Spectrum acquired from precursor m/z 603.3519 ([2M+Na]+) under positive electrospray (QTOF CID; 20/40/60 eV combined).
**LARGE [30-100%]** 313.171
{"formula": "C14H24F2N2O2"}
